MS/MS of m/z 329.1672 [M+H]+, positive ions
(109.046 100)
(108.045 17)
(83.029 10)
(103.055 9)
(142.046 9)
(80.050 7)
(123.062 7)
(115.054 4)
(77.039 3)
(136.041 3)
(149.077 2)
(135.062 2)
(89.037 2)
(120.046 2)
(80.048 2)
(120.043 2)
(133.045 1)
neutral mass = 328.1587
formula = C19H21FN2O2
fragments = 123.062 C8H8F+, 109.046 C7H6F+, 108.045 C6H6NO+
smiles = CC1(Cc2ccc(F)cc2)CCCN1Cc1cncc(C(=O)O)c1
instrument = Bruker timsTOF Pro 2
collision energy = 60 eV
ccs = 173.7
